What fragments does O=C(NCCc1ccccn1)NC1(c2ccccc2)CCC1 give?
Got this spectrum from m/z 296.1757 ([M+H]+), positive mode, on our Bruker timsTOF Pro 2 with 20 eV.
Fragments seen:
103.0544 4 C8H7+
106.0654 14 C7H8N+
123.0923 79 C7H11N2+
131.0862 52 C10H11+
149.0717 100 C8H9N2O+
166.0983 32 C8H12N3O+
296.1757 7 C18H22N3O+
CCS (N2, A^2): 170.1
